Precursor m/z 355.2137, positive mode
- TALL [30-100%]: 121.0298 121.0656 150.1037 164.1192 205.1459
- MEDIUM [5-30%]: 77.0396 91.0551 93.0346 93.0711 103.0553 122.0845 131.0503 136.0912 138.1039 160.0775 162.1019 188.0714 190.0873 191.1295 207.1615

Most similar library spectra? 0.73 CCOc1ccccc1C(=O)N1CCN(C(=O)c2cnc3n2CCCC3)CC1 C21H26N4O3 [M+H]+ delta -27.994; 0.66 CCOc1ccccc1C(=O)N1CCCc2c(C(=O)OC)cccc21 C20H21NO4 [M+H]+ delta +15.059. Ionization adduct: [M+H]+. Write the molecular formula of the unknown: C20H26N4O2. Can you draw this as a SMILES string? CCOc1ccccc1C(=O)N1CCN(c2ccnc(C(C)C)n2)CC1. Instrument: Bruker timsTOF Pro 2. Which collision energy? 60 eV. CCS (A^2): 192.1.
